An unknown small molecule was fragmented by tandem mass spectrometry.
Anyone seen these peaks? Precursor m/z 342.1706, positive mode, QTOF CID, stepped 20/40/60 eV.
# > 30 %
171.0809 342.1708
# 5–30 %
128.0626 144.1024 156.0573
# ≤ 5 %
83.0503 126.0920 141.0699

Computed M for [M+H]+: 342.1706 - 1.0073 = 341.1633
39 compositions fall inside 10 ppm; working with C20H23NO4 (+1.8 ppm; RDBE 10).
How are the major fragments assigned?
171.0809 C12H11O+, loss of C8H13NO3
156.0573 C11H8O+, loss of C9H16NO3
144.1024 C7H14NO2+, loss of C13H10O2
128.0626 C10H8+, loss of C10H16NO4
83.0503 C5H7O+, loss of C15H17NO3
What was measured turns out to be C(C(=O)N1CCOCC12CCOC2)c1cccc2ccc(OC)cc12, i.e. C20H23NO4.
